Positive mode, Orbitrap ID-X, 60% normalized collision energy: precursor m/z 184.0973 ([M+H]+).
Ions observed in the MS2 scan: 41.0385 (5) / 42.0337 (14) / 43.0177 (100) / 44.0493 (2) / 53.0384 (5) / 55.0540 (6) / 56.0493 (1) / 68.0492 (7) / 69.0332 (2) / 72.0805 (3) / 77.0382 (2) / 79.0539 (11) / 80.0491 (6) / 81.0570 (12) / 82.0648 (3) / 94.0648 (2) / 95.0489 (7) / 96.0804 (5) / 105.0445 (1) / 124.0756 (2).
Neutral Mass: 183.0895
Precursor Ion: C9H14NO3+
Formula: C9H13NO3
Groups: carboxylic acid
Smiles: CCC(C(=O)O)c1c(C)noc1C
